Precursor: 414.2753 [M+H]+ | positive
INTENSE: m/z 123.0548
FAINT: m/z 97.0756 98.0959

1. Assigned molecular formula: C24H35N3O3
2. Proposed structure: CCOc1ccc(C2(CNC(=O)c3c(C)nn(C(C)(C)C)c3C)CCOCC2)cc1
3. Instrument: Orbitrap ID-X
4. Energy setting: NCE 60
